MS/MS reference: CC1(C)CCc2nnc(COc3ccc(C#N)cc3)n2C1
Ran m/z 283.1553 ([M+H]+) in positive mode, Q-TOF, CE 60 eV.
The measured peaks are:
strong (>30%): 150.103 [C8H12N3+]
medium (5-30%): 96.056 [C4H6N3+] 97.064 110.072 [C5H8N3+] 136.087 [C7H10N3+]
weak (<5%): 122.072 [C6H8N3+] 134.072 [C7H8N3+]
CCS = 174.5
